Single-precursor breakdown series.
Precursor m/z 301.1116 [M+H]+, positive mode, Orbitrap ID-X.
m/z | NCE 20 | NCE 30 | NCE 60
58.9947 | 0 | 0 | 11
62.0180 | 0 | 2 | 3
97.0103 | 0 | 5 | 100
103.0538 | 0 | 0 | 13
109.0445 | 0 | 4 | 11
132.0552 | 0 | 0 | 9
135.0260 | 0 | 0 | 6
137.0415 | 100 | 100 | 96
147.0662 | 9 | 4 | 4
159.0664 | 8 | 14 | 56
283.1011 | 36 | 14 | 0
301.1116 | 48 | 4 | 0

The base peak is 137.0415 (C8H9S+) when the collision energy is low and 97.0103 (C5H5S+) when it is high.
{"fragments": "283.1011 C15H15N4S+; 159.0664 C8H7N4+; 137.0415 C8H9S+; 97.0103 C5H5S+", "formula": "C15H16N4OS", "smiles": "CC(O)(CNc1ncnc2cnccc12)Cc1ccsc1"}
